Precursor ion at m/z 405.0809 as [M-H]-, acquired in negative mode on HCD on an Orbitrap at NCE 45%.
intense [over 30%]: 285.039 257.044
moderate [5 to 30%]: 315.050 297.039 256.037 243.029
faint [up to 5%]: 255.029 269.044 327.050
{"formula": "C19H18O10", "groups": "phenol, alcohol, benzene ring", "smiles": "O=c1c2cc(O)ccc2oc2cc(O)c(C3OC(CO)C(O)C(O)C3O)c(O)c12", "name": "Neolancerin"}
